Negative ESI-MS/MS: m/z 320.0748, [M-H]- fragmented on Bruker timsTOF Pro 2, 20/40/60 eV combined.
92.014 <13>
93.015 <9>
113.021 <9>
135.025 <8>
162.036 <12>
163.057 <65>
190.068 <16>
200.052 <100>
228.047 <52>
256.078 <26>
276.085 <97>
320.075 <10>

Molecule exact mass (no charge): 321.0813. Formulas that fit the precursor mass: C16H13F2NO4 (+2.5 ppm), C11H16FN3O5S (+8.1 ppm), C13H13FN5O2P (+9.3 ppm), C10H18ClF2NO6 (+9.4 ppm); 69 CHNOPSFCl formulas within 10 ppm. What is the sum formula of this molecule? C16H13F2NO4. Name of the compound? 5-{[1-(2,4-difluorophenyl)cyclobutyl]carbamoyl}furan-3-carboxylic acid. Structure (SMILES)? O=C(O)c1coc(C(=O)NC2(c3ccc(F)cc3F)CCC2)c1.
